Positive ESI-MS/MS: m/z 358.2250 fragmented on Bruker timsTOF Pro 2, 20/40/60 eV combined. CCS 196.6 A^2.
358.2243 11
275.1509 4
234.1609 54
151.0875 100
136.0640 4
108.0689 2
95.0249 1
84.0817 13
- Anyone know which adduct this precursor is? [M+H]+
- MolecularFormula: C19H27N5O2
- Do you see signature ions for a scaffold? 84.0817 = tetrahydropyridinium (piperidine type)
- Structure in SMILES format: CC(C)(C)c1cc(C(=O)N2CCCCC2c2nnc(C3CCC3)o2)[nH]n1
